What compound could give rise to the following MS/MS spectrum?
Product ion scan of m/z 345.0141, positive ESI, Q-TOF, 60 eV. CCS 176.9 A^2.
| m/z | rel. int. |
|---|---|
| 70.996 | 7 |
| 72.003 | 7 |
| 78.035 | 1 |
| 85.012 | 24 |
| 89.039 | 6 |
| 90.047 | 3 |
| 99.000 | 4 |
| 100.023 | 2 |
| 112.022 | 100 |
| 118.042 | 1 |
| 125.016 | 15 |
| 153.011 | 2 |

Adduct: [M+H]+
Formula: C13H13ClN2O3S2
Smiles: Cc1cnc(CNS(=O)(=O)c2cc(Cl)cc3c2OCC3)s1
